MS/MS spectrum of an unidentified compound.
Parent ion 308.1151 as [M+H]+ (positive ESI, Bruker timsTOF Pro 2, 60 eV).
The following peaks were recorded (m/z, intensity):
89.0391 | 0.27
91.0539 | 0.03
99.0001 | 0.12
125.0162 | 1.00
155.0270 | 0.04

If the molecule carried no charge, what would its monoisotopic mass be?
307.1088
Which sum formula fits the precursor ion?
C15H19ClN3O2+
Assign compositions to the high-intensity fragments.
125.0162 C7H6Cl+, 99.0001 C5H4Cl+, 89.0391 C7H5+
Write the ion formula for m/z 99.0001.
C5H4Cl+
Loss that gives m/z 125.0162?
C8H13N3O2
Notable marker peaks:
125.0162 = chlorobenzyl; 91.0539 = benzyl/tropylium
Predicted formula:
C15H18ClN3O2
Unsaturation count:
8
Substructure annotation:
methoxy; tertiary amine; benzene ring; pyrrolidine; aryl chloride
Tentative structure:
C1CN(Cc2ccc(Cl)cc2OC)CC1c1nc(C)no1
Record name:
5-{1-[(4-chloro-2-methoxyphenyl)methyl]pyrrolidin-3-yl}-3-methyl-1,2,4-oxadiazole
